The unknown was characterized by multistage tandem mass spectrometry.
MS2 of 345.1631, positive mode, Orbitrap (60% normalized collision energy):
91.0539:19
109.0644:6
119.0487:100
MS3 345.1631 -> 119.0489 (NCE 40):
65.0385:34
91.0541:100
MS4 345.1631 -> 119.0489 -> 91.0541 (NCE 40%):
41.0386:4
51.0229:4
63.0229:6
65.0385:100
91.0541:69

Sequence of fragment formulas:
C19H25N2O2S+ -(C11H18N2OS)-> C8H7O+ -(CO)-> C7H7+
adduct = [M+H]+
formula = C19H24N2O2S
smiles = Cc1ccccc1C(=O)NC(C)C(c1cccs1)N1CCOCC1
